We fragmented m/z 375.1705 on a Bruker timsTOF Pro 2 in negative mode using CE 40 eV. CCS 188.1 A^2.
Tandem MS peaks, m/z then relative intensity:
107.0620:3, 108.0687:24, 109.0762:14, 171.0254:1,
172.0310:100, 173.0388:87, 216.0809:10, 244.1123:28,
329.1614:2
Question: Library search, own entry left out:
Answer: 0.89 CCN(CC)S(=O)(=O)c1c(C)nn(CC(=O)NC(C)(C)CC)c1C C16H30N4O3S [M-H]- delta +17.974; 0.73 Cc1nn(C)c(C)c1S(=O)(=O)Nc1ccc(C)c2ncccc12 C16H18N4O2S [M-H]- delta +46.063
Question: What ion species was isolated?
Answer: [M+HCOO]-
Question: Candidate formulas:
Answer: C13H28ClFN2O4 (+0.4 ppm), C14H26N4O3S (-0.8 ppm), C22H22N2O (-2.8 ppm), C15H27N2O4P (+4.4 ppm), C21H27ClO (-8.3 ppm); 37 CHNOPSFCl formulas within 10 ppm
Question: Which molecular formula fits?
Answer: C14H26N4O3S
Question: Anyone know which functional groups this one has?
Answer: amide, sulfonamide, pyrazole
Question: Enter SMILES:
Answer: CCCNC(=O)Cn1nc(C)c(S(=O)(=O)N(CC)CC)c1C
